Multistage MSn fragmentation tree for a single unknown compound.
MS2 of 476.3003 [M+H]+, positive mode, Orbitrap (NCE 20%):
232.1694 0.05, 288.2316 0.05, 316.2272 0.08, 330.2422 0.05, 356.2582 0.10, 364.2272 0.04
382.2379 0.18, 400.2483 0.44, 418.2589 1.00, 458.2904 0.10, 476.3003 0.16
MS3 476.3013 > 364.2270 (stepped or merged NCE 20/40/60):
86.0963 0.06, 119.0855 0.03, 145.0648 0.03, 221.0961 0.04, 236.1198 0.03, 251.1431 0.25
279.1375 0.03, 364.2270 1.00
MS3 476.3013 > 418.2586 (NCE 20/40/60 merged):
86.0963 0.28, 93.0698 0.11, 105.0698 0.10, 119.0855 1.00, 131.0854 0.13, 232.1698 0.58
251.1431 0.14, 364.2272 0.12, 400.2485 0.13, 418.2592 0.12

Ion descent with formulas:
C27H42NO6+ -(C3H12O4)-> C24H30NO2+
C27H42NO6+ -(C3H6O)-> C24H36NO5+
FORMULA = C27H41NO6
SMILES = CC1=CC2C=C(C)C(C)C3C(CC(C)C)NC(=O)C23OC(=O)CC2OC(C)(C)OC2C(O)CC1
